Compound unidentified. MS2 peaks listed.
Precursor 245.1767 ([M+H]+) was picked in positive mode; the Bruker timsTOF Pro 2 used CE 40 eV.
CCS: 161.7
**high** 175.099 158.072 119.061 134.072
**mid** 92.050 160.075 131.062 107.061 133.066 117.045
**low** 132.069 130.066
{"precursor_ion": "C14H21N4+", "fragments": "175.099 C9H11N4+; 160.075 C8H8N4+; 158.072 C9H8N3+; 130.066 C9H8N+; 92.050 C6H6N+", "formula": "C14H20N4", "rdbe": "7", "groups": "aniline nitrogen; benzene ring", "smiles": "CCC(CC)Nc1cccc(-c2ncn(C)n2)c1"}
